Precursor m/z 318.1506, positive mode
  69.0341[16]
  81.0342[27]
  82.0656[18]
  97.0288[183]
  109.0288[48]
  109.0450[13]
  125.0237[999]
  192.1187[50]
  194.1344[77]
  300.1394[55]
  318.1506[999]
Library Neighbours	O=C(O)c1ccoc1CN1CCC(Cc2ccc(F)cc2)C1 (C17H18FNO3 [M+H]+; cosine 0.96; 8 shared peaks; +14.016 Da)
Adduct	[M+H]+
Neutral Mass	317.1427
Formula	C18H20FNO3
Rdbe	9
Smiles	O=C(O)c1ccoc1CN1CCC(Cc2cccc(F)c2)CC1
Instrument	Bruker timsTOF Pro 2
Collision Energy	20/40/60 eV combined
Ccs	176.4
